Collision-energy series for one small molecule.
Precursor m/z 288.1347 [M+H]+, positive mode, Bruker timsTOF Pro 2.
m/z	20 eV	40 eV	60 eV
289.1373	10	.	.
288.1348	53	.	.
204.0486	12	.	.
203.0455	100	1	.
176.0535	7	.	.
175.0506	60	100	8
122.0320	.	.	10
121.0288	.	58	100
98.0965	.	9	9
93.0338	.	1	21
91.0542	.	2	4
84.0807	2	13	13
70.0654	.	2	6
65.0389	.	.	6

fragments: 203.0455 C10H7N2O3+, 175.0506 C9H7N2O2+, 93.0338 C6H5O+, 84.0807 C5H10N+
formula: C15H17N3O3
smiles: O=C(COc1ccccc1-c1nnco1)N1CCCCC1
name: 2-[2-(1,3,4-oxadiazol-2-yl)phenoxy]-1-(piperidin-1-yl)ethan-1-one
